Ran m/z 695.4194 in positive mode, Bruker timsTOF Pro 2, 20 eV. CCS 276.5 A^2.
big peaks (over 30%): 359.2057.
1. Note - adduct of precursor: [2M+Na]+
2. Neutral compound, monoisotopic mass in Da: 336.2161
3. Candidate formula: C17H28N4O3
4. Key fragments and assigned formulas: 359.2057 C17H28N4NaO3+
